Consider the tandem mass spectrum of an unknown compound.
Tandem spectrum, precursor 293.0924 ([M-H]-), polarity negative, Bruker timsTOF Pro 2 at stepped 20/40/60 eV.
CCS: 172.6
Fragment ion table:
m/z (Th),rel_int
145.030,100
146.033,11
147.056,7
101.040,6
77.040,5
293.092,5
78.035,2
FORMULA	C17H14N2O3
SMILES	CC(NC(=O)c1cc(=O)c2ccccc2o1)c1ccncc1
NAME	4-oxo-N-[1-(pyridin-4-yl)ethyl]-4H-chromene-2-carboxamide
